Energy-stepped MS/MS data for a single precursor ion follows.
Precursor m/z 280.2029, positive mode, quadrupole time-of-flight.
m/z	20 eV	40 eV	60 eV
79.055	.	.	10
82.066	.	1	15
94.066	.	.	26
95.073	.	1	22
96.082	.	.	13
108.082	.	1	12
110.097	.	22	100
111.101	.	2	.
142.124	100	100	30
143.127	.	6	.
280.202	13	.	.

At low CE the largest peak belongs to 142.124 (C8H16NO+); by high CE, 110.097 (C7H12N+) is largest.
ADDUCT	[M+H]+
FORMULA	C15H25N3O2
SMILES	COCC1CCCN(Cc2nc(C3CCCC3)no2)C1
NAME	1-[(3-cyclopentyl-1,2,4-oxadiazol-5-yl)methyl]-3-(methoxymethyl)piperidine
